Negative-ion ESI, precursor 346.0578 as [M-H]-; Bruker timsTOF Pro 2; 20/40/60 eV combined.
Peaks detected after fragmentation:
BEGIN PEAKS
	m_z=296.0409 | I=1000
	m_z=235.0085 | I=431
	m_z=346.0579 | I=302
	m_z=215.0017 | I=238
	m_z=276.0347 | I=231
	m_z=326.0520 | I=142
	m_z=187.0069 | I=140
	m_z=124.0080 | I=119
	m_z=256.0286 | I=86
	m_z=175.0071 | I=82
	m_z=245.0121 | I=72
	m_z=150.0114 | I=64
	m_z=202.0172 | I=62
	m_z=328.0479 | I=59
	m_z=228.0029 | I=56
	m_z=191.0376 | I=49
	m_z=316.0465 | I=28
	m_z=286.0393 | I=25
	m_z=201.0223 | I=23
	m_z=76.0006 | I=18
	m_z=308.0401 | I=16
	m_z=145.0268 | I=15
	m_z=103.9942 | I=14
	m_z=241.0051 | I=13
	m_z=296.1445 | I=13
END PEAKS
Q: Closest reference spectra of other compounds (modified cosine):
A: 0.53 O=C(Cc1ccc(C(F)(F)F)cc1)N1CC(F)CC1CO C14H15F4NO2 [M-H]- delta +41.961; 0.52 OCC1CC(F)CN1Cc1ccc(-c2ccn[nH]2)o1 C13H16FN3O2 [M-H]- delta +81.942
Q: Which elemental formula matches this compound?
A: C14H13ClF3N3O2
Q: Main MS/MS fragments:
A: 296.0409 C13H9ClF2N3O-; 276.0347 C13H8ClFN3O-; 215.0017 C11H4ClN2O-
Q: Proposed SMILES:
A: Cc1nn(-c2ccc(Cl)cc2)cc1C(=O)NC(CO)C(F)(F)F
